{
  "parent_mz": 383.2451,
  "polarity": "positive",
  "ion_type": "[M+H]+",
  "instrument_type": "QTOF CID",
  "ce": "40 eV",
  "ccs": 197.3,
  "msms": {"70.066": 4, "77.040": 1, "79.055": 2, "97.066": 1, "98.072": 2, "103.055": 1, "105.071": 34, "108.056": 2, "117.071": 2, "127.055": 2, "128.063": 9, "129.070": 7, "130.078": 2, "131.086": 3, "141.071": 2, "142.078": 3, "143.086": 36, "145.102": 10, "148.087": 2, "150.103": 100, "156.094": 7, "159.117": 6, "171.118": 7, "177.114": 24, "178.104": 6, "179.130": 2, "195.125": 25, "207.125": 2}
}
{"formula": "C22H30N4O2", "smiles": "Cc1ccccc1C1(CNC2CCCN(c3cnn(C)c3)C2=O)CCOCC1"}
